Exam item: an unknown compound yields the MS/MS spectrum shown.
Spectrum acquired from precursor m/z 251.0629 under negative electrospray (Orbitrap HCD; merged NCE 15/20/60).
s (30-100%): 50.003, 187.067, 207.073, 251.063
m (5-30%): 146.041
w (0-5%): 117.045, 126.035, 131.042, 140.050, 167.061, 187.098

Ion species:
[M-H]-
Elemental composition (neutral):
C12H10F2N2O2
Identify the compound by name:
5-(difluoromethyl)-3-methyl-1-phenyl-1H-pyrazole-4-carboxylic acid
Identify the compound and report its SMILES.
Cc1nn(-c2ccccc2)c(C(F)F)c1C(=O)O
